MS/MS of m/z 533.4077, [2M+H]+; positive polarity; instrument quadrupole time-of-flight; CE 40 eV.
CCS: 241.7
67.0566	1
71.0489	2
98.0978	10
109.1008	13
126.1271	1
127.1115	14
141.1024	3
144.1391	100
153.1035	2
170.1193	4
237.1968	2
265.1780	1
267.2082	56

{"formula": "C15H26N2O2", "smiles": "CC(C)C1OCCC1CNC(=O)NC1CC=CCC1"}
